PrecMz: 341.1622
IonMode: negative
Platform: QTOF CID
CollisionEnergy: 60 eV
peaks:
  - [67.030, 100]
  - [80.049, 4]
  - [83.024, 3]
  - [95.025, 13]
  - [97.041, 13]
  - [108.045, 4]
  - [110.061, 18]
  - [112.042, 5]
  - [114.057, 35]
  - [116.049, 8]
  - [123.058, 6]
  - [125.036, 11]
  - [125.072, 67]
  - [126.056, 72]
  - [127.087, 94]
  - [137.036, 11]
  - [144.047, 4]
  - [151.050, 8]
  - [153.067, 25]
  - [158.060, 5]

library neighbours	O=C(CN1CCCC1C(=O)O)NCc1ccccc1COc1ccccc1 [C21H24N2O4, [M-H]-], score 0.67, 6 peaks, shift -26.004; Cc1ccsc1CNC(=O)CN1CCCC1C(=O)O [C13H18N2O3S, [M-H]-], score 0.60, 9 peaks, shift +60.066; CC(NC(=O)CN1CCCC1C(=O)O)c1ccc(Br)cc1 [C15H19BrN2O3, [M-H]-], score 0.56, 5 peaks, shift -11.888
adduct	[M-H]-
neutral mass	342.1692
formula	C18H22N4O3
groups	carboxylic acid, amide, tertiary amine, benzene ring, pyrrolidine, pyrazole
smiles	O=C(CN1CCCC1C(=O)O)NCc1ccccc1Cn1cccn1
